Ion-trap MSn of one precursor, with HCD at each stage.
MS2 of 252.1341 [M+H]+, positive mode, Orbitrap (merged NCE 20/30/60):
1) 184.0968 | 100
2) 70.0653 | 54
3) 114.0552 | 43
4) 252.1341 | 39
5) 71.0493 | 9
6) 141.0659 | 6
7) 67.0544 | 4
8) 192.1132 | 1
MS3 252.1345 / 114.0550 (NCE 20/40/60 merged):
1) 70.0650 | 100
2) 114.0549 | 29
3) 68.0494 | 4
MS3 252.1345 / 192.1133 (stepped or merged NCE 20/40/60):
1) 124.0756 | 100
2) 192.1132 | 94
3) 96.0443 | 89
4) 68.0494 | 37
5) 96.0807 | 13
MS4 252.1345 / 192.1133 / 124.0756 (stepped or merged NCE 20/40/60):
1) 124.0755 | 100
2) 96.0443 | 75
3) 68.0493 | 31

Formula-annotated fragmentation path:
C12H18N3O3+, minus C7H10N2O gives C5H8NO2+
C12H18N3O3+, minus C2H4O2 gives C10H14N3O+, minus C3H4N2 gives C7H10NO+
Predicted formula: C12H17N3O3
Which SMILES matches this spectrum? O=C(O)CC1CCCN1C(=O)CCn1ccnc1
